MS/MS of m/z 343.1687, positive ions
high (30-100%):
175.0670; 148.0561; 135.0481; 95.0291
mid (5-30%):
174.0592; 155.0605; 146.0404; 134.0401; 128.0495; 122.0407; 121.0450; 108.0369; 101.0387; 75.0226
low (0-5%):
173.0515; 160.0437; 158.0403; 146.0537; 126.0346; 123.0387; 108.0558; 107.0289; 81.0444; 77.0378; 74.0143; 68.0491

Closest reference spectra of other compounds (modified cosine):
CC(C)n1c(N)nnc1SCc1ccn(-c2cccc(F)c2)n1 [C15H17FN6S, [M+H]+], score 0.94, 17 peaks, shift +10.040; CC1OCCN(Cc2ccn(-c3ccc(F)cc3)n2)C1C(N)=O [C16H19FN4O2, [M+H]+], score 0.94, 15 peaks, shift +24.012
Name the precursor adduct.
[M+H]+
Mass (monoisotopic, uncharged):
342.1604
Which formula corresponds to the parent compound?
C17H19FN6O
Elemental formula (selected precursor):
C17H20FN6O+
Major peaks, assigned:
175.0670 C10H8FN2+, 174.0592 C10H7FN2+, 146.0404 C9H5FN+, 128.0495 C9H6N+, 95.0291 C6H4F+
In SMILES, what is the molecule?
COC1CC(c2ncn[nH]2)N(Cc2ccn(-c3ccc(F)cc3)n2)C1
Instrument:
Bruker timsTOF Pro 2
CE:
60 eV
Collision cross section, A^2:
181.4
